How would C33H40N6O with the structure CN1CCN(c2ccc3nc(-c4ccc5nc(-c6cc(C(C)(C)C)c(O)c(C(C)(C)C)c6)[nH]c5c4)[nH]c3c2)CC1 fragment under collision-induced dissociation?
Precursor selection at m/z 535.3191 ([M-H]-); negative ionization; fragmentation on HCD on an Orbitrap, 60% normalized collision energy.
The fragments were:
422.186 5
435.192 51
436.200 33
463.223 100
476.243 5
477.240 4
478.246 35
479.254 14
505.270 10
519.286 8
535.317 86
